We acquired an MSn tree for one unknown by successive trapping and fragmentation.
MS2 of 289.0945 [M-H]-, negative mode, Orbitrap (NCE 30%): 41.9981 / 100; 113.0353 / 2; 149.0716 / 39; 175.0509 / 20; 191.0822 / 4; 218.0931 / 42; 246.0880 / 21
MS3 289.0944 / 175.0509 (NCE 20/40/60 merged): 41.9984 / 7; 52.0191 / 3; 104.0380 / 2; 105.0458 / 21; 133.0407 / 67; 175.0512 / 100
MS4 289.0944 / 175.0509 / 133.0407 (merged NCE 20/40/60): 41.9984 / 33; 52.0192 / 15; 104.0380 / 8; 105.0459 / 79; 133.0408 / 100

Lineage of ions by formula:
C13H13N4O4-, minus C4H6N2O2 gives C9H7N2O2-, minus C2H2O gives C7H5N2O-
Q: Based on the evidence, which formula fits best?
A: C13H14N4O4
Q: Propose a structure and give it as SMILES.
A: CC(=O)Nc1ccc(NC(=O)CN2CC(=O)NC2=O)cc1
